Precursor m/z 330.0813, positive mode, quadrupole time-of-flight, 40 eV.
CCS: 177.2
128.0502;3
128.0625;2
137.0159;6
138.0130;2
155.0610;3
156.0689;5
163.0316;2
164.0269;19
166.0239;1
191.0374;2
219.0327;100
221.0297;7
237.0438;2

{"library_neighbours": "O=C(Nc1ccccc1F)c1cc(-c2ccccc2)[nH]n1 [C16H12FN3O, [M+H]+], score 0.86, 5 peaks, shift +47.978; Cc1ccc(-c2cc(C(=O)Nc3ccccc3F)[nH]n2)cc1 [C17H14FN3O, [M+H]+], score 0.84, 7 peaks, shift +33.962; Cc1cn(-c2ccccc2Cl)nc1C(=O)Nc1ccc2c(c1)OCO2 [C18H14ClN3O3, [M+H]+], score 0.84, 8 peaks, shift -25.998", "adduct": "[M+H]+", "candidate_formulas": "C17H13ClFN3O (+2.8 ppm), C16H18Cl2FNO (-2.8 ppm), C12H13ClF5N3 (+6.7 ppm), C10H18ClFN3O4P (+10.0 ppm); 72 CHNOPSFCl formulas within 10 ppm", "formula": "C17H13ClFN3O", "fragments": "219.0327 C11H8ClN2O+", "rdbe": "12", "smiles": "Cc1c(C(=O)Nc2ccccc2F)n[nH]c1-c1ccc(Cl)cc1"}
